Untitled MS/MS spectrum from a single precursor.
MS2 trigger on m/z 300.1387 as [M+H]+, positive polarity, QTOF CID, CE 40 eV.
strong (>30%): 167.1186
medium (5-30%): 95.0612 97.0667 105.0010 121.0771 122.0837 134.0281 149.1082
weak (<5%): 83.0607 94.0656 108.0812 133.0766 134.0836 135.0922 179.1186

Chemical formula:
C13H21N3O3S
Structure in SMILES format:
Cn1nccc1C1OCCCC1CNS(=O)(=O)C1CC1
